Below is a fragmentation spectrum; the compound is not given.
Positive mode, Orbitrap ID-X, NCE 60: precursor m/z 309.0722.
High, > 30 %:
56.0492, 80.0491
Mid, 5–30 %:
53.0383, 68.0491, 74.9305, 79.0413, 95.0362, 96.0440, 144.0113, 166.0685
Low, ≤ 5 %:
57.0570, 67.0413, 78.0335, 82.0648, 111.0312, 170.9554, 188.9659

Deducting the [M+H]+ adduct from the precursor gives 309.0722 - 1.0073 = 308.0649 Da.
Searched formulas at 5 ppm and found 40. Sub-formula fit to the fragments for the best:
C14H16N2O2S2 -1.3 ppm, 96%
C9H8F4N6O2 +1.4 ppm, 87%
C11H14F2N2O4S +2.2 ppm, 97%
C11H17FN2O3S2 -5.0 ppm, 96%
Tie-break: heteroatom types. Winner C14H16N2O2S2 (-1.3 ppm, RDBE 8); runner-up C11H14F2N2O4S needs more element kinds.
Peak-by-peak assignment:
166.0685 C9H12NS+, loss of C5H5NO2S
144.0113 C5H6NO2S+, loss of C9H11NS
82.0648 C5H8N+, loss of C9H9NO2S2
80.0491 C5H6N+, loss of C9H11NO2S2
79.0413 C5H5N+, loss of C9H12NO2S2
78.0335 C5H4N+, loss of C9H13NO2S2
68.0491 C4H6N+, loss of C10H11NO2S2
56.0492 C3H6N+, loss of C11H11NO2S2
53.0383 C4H5+, loss of C10H12N2O2S2
Likely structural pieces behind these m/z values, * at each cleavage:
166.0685 *N1CCC(c2ccsc2)CC1
144.0113 *S(=O)(=O)c1cccnc1
82.0648 *C1CCN(*)CC1
80.0491 *c1cccnc1
Taken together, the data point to O=S(=O)(c1cccnc1)N1CCC(c2ccsc2)CC1 (C14H16N2O2S2).
